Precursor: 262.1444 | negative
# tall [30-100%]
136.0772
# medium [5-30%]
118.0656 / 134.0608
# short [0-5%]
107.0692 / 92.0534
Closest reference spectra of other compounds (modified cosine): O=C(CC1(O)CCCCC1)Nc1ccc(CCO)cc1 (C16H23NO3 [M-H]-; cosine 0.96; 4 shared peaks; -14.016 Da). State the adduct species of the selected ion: [M-H]-. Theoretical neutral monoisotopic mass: 263.1521. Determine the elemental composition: C15H21NO3. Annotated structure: O=C(CC1(O)CCCC1)Nc1ccc(CCO)cc1. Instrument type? Bruker timsTOF Pro 2. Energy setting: 40 eV. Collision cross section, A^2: 169.1.
